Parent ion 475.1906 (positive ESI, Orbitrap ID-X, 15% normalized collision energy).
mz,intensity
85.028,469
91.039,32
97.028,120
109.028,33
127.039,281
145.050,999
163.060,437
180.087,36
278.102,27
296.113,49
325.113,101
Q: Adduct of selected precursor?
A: [M+NH4]+
Q: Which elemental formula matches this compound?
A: C20H27NO11
Q: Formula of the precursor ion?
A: C20H31N2O11+
Q: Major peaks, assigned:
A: 163.060 C6H11O5+; 145.050 C6H9O4+; 85.028 C4H5O2+
Q: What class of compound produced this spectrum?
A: Organic oxygen compounds > Organooxygen compounds > Carbohydrates and carbohydrate conjugates
Q: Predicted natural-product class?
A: Amino acids and Peptides / Amino acid glycosides
Q: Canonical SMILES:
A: N#CC(OC1OC(COC2OC(CO)C(O)C(O)C2O)C(O)C(O)C1O)c1ccccc1
Q: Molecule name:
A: amygdalin
Q: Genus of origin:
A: Prunus
